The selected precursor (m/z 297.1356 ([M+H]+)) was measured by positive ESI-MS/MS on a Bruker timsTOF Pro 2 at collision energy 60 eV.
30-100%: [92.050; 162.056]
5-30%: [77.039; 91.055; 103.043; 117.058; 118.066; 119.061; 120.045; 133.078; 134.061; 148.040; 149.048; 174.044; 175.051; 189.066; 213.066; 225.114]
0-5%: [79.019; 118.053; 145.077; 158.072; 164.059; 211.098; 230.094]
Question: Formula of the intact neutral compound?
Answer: C16H16N4O2
Question: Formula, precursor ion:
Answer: C16H17N4O2+
Question: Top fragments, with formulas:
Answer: 148.040 C8H6NO2+; 120.045 C7H6NO+; 118.066 C8H8N+; 103.043 C7H5N+; 92.050 C6H6N+
Question: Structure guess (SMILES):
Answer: Cc1cc(Nc2ccc3c(c2)oc(=O)n3C)nc(C2CC2)n1
